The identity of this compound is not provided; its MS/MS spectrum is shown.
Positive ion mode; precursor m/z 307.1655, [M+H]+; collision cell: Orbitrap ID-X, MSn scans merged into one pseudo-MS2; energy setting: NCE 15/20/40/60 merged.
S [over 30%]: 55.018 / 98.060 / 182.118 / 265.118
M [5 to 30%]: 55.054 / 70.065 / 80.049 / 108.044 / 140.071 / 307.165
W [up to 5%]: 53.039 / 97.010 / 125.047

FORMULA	C16H22N2O4
GROUPS	amide, lactam, methoxy, benzene ring
SMILES	COc1cc(NC(=O)C2CCCC(=O)N2)ccc1OC(C)C
